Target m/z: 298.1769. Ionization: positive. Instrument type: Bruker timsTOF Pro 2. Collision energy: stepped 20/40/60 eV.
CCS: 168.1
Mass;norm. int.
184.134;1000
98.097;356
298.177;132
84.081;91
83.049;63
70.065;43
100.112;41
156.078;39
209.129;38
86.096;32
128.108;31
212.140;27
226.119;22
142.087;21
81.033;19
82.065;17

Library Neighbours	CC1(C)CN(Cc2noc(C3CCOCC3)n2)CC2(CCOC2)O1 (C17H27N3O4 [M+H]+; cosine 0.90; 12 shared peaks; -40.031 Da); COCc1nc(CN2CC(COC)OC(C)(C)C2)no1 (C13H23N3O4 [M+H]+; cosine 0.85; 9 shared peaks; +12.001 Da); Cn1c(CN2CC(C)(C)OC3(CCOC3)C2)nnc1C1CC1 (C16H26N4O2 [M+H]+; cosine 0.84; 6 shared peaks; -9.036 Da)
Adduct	[M+H]+
Neutral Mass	297.1689
Formula	C14H23N3O4
Fragments	184.134 C10H18NO2+, 98.097 C6H12N+, 84.081 C5H10N+
Smiles	COCc1nc(CN2CC(C)(C)OC3(CCOC3)C2)no1
